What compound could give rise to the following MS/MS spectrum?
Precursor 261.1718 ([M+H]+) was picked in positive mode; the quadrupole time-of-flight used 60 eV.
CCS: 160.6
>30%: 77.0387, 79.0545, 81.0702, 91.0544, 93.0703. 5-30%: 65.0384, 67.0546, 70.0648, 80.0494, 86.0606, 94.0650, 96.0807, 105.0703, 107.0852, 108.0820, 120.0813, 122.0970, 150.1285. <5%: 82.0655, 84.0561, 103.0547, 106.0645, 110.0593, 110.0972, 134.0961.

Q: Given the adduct [M+H]+, what is the neutral mass? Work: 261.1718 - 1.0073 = 260.1645 Da.
formula_candidates=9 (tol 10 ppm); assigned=C14H20N4O; error=+3.1 ppm; rdbe=7
Formulas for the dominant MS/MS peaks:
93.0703 C7H9+, loss of C7H12N4O
91.0544 C7H7+, loss of C7H14N4O
81.0702 C6H9+, loss of C8H12N4O
79.0545 C6H7+, loss of C8H14N4O
77.0387 C6H5+, loss of C8H16N4O
Interpreted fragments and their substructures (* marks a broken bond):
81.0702 *C1(*)CC=CCC1
79.0545 *C1(*)CC=CCC1
77.0387 *C1(*)CC=CCC1
Match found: C14H20N4O / Cn1nncc1C(=O)N1CCCC2(CC=CCC2)C1
